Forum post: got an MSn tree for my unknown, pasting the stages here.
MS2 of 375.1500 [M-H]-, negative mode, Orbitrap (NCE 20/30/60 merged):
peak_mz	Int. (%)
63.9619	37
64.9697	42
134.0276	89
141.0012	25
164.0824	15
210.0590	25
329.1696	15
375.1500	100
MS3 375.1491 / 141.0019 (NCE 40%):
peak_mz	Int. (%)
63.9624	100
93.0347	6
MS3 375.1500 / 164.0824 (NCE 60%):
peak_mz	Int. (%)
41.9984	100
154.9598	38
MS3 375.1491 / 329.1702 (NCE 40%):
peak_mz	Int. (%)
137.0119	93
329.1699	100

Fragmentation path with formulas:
C18H23N4O3S-, minus C12H18N4O gives C6H5O2S-
C18H23N4O3S-, minus C10H13NO2S gives C8H10N3O-
Question: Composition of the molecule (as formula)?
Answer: C18H24N4O3S
Question: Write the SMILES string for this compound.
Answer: Cn1cc(CCCNC(=O)c2cccc(S(=O)(=O)N3CCCC3)c2)cn1
